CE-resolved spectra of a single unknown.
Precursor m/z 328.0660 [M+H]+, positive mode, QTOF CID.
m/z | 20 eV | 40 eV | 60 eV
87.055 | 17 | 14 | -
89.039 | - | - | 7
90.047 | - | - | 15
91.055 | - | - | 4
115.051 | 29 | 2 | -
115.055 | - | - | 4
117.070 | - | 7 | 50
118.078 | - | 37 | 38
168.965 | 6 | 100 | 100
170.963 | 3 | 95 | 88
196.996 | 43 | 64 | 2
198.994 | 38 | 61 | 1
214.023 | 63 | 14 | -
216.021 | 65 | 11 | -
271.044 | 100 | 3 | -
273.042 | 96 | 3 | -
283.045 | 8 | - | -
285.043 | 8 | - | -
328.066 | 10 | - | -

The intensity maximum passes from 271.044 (C11H16BrN2O+) at low energy to 168.965 (C7H6Br+) at high energy.
Q: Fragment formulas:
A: 271.044 C11H16BrN2O+; 214.023 C9H13BrN+; 196.996 C9H10Br+; 168.965 C7H6Br+; 118.078 C9H10+; 117.070 C9H9+; 115.051 C4H7N2O2+; 90.047 C7H6+
Q: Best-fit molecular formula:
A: C13H18BrN3O2
Q: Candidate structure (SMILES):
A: CC(Cc1ccc(Br)cc1)NC(=O)CNC(=O)CN
Q: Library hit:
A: 2-amino-N-({[1-(4-bromophenyl)propan-2-yl]carbamoyl}methyl)acetamide
